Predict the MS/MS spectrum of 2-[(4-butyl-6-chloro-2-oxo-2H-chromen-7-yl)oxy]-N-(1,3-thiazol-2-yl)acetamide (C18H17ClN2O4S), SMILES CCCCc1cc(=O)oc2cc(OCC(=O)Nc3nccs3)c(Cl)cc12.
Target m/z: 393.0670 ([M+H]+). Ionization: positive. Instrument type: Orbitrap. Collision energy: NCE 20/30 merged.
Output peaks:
393.0671 100
293.0576 3
265.0626 15
253.0625 28
237.0676 2
231.1017 3
142.0195 90
141.0116 86
126.9960 13
113.0167 79
101.0166 63
100.0089 56
99.0136 2
